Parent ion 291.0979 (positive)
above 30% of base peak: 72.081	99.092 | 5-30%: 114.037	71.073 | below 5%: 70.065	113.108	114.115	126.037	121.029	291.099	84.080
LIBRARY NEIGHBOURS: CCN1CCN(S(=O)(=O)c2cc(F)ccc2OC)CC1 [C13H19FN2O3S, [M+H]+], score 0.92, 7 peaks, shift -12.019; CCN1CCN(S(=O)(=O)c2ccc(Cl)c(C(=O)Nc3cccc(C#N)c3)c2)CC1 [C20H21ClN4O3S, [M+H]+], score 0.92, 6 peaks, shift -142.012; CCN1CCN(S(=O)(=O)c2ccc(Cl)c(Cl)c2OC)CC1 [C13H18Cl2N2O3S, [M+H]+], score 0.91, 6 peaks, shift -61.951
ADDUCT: [M+H]+
NEUTRAL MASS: 290.0901
FORMULA: C12H16F2N2O2S
RDBE: 5
SMILES: CCN1CCN(S(=O)(=O)c2ccc(F)c(F)c2)CC1
NAME: 1-(3,4-difluorobenzenesulfonyl)-4-ethylpiperazine
INSTRUMENT: Bruker timsTOF Pro 2
COLLISION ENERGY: 40 eV
CCS: 159.6
